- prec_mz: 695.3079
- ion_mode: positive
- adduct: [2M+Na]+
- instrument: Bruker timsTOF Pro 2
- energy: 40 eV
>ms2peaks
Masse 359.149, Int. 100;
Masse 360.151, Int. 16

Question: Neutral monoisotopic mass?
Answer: 336.1586
Question: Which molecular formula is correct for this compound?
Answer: C19H20N4O2
Question: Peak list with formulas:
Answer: 359.149 C19H20N4NaO2+
